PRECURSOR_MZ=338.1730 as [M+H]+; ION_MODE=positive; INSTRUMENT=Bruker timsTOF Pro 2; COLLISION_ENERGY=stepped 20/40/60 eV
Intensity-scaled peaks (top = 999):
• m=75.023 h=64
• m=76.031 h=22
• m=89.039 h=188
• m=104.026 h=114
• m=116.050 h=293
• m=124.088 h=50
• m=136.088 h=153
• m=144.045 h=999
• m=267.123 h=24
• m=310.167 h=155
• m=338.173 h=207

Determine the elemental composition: C17H19N7O
In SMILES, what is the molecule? CN(Cc1nnc(C2CC2)n1C)C(=O)c1ccc(-n2ccnn2)cc1
